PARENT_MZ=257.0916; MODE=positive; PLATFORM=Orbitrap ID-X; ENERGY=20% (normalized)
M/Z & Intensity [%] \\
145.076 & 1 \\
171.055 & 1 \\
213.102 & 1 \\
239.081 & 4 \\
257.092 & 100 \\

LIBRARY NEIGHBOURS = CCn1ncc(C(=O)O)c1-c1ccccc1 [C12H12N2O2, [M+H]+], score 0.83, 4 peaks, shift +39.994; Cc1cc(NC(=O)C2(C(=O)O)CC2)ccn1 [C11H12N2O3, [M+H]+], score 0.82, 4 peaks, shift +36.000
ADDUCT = [M+H]+
FORMULA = C14H12N2O3
FRAGMENTS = 239.081 C14H11N2O2+
SMILES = O=C(O)C1CC1C(=O)Nc1ccc2ncccc2c1
